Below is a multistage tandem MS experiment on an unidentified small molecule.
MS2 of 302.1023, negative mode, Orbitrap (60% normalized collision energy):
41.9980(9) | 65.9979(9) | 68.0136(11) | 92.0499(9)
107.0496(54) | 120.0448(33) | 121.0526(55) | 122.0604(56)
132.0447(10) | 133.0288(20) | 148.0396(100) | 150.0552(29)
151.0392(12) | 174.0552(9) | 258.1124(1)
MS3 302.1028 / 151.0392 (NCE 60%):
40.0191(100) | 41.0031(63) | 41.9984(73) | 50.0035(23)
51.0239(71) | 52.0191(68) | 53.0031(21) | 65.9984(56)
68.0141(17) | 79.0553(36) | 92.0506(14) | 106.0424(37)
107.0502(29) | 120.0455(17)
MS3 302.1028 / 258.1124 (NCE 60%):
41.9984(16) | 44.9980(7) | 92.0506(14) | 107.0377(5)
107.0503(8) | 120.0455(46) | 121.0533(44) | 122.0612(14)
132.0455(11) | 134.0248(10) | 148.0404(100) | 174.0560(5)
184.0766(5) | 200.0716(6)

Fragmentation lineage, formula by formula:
C16H16NO5-, minus C8H9NO2 gives C8H7O3-
C16H16NO5-, minus CO2 gives C15H16NO3-
ADDUCT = [M-H]-
FORMULA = C16H17NO5
SMILES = Cc1cc2c(cc1NC(=O)C1CC=CCC1C(=O)O)OCO2
